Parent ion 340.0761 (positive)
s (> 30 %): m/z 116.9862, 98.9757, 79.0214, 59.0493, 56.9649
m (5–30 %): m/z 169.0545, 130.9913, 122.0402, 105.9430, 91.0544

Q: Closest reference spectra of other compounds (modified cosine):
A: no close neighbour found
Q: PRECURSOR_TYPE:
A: [M+H-H2O]+
Q: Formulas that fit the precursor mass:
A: C14H16FN3O5S (-0.2 ppm), C12H18F2NO7P (+1.4 ppm), C15H18ClFN3O2P (-4.3 ppm), C15H17FNO6P (+4.6 ppm), C12H21FNO6PS (-4.9 ppm); 56 CHNOPSFCl formulas within 5 ppm
Q: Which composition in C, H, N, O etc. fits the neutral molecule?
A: C14H16FN3O5S
Q: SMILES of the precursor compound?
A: COCCn1cc(S(=O)(=O)Nc2c(F)ccc(C)c2C(=O)O)cn1
Q: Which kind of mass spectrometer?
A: Orbitrap ID-X
Q: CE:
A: 60% (normalized)
